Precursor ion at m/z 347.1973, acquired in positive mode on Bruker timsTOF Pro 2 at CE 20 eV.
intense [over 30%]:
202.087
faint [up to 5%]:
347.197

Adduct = [M+H]+
Neutral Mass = 346.1893
Candidate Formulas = C19H26N2O4 (+2.2 ppm), C9H27FN8O3S (-3.1 ppm), C17H31FN2S2 (-3.6 ppm), C19H26F4O (-5.6 ppm); 39 CHNOPSFCl formulas within 10 ppm
Formula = C19H26N2O4
Fragments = 202.087 C12H12NO2+
Smiles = COC(=O)C(CC(C)C)NC(=O)c1ccc(N2CCCCC2=O)cc1
Name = methyl 4-methyl-2-{[4-(2-oxopiperidin-1-yl)phenyl]formamido}pentanoate
